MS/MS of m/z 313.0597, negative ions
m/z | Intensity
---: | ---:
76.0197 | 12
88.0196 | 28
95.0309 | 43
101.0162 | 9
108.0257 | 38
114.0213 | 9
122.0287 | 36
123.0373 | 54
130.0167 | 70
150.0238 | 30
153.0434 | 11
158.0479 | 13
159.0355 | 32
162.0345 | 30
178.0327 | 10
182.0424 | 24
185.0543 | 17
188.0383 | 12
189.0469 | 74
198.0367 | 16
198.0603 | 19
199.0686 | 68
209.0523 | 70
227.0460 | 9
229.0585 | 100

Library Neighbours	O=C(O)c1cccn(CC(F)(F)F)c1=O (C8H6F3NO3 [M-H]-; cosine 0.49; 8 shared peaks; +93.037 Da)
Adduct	[M-H]-
Neutral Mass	314.0678
Formula	C14H10F4N2O2
Fragments	229.0585 C13H7F2N2-, 150.0238 C7H3FN2O-, 130.0167 C7H2N2O-, 108.0257 C6H3FN-, 88.0196 C6H2N-
Smiles	O=C(Nc1cccn(CC(F)(F)F)c1=O)c1ccc(F)cc1
Instrument	Bruker timsTOF Pro 2
Collision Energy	60 eV
Ccs	165.7
